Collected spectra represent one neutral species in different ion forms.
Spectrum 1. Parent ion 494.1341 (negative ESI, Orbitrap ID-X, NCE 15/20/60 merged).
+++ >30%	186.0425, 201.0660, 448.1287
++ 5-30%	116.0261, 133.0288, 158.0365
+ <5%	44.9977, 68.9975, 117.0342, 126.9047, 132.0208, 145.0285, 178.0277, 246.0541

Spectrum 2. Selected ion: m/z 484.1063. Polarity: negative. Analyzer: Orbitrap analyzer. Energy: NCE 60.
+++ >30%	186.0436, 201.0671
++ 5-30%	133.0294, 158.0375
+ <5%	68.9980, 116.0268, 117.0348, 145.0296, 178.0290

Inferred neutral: 449.1359 from 494.1341 as [M+HCOO]-; 449.1369 from 484.1063 as [M+Cl]-
Formula: C22H19F4N3O3
Fragments: from the [M+HCOO]- precursor, 448.1287 C22H18F4N3O3-; 158.0365 C8H4N3O-
Smiles: COc1ccc(-c2ccc(=O)n(CCCC(=O)Nc3ccc(F)c(C(F)(F)F)c3)n2)cc1
